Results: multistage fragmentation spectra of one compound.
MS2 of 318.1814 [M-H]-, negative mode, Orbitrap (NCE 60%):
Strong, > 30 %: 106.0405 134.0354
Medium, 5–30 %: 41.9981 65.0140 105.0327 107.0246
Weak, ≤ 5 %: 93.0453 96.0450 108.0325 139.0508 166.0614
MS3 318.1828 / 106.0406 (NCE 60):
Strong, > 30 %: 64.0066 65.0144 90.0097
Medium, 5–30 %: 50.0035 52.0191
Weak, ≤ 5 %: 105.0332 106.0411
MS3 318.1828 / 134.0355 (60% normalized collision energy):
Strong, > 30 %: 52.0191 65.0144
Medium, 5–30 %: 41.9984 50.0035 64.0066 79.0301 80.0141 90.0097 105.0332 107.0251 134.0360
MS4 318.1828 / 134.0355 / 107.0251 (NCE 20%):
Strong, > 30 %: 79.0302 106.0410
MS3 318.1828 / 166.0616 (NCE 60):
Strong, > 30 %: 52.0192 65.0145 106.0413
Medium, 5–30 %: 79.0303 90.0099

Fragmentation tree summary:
C17H24N3O3-, minus C12H20O3 gives C5H4N3-
C17H24N3O3-, minus C11H20O2 gives C6H4N3O-, minus CHN gives C5H3N2O-
C17H24N3O3-, minus C10H16O gives C7H8N3O2-
{"formula": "C17H25N3O3", "smiles": "COC(=O)C1c2cn[nH]c2CN1C(=O)CCC1CCCCCC1"}
